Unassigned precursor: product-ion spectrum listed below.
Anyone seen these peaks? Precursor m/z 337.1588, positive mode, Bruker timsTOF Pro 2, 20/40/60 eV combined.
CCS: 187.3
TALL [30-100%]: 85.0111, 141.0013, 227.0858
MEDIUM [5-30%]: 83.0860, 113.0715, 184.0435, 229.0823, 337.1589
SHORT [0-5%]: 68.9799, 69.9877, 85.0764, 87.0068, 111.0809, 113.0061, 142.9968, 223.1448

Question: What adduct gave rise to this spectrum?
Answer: [M+H]+
Question: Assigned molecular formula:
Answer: C17H24N2O3S
Question: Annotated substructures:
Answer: amide; thioether; piperazine; furan
Question: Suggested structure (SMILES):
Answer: CSc1ccc(C(=O)N2CCN(C(=O)CC3CCCC3)CC2)o1
Question: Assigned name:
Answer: 2-cyclopentyl-1-{4-[5-(methylsulfanyl)furan-2-carbonyl]piperazin-1-yl}ethan-1-one
